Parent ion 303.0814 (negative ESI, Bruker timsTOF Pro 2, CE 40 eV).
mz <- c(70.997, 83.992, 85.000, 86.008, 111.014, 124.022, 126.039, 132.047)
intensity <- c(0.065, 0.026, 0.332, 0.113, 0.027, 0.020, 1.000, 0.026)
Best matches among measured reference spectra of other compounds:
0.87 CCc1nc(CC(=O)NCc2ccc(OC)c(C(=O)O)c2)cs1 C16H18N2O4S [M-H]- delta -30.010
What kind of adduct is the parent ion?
[M-H]-
Possible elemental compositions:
C13H10F2N6O (+0.9 ppm), C15H16N2O3S (+1.7 ppm), C10H11F3N6O2 (-2.9 ppm), C12H20ClF3OS (+3.7 ppm), C14H19Cl2FN2 (-7.4 ppm); 59 CHNOPSFCl formulas within 10 ppm
Formula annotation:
C15H16N2O3S
Loss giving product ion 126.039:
C9H7NO3
Which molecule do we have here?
5-[2-(2-ethyl-1,3-thiazol-4-yl)acetamido]-2-methylbenzoic acid
Suggested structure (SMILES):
CCc1nc(CC(=O)Nc2ccc(C)c(C(=O)O)c2)cs1
